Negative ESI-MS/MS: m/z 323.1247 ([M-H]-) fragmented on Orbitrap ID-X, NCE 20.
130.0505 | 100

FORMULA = C15H20N2O6
PRECURSOR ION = C15H19N2O6-
GROUPS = carboxylic acid, methoxy, urea, benzene ring, morpholine
SMILES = COc1ccc(OCCNC(=O)N2CCOC(C(=O)O)C2)cc1
